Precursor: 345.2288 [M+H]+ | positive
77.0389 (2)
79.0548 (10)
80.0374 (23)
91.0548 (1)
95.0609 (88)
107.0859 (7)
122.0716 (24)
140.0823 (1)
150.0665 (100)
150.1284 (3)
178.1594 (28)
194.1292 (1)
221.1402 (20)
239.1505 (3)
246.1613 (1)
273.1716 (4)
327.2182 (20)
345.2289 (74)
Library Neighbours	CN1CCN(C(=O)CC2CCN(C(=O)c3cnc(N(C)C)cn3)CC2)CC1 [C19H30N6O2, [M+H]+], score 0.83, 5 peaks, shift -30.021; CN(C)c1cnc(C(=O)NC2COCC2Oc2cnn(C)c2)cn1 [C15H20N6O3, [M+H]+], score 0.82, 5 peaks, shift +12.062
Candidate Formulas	C19H28N4O2 (+0.9 ppm), C19H36OS2 (+2.2 ppm), C17H33N2O3P (-3.9 ppm), C13H30F2N4O4 (-5.8 ppm); 23 CHNOPSFCl formulas within 10 ppm
Formula	C19H28N4O2
Smiles	CN(C)c1cnc(C(=O)N2CC(C)(C)OC3(CC4CCC3C4)C2)cn1
Instrument	Bruker timsTOF Pro 2
Collision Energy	stepped 20/40/60 eV
Ccs	185.9
